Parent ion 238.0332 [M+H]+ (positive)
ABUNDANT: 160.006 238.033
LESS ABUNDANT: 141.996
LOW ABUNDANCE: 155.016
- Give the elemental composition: C11H8FNO2S
- Molecular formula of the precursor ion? C11H9FNO2S+
- Note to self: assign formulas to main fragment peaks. 141.996 C5H4NO2S+
- Annotated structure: O=C(O)c1cnc(Cc2ccc(F)cc2)s1
- What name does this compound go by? 2-[(4-fluorophenyl)methyl]-1,3-thiazole-5-carboxylic acid
- Instrument: Orbitrap ID-X
- Which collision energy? NCE 20
